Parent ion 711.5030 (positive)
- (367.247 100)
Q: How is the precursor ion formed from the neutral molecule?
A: [2M+Na]+
Q: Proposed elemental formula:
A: C20H32N4O
Q: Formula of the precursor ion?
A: C40H64N8NaO2+
Q: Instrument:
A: Bruker timsTOF Pro 2
Q: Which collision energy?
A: 20 eV
Q: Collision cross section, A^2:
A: 287.9
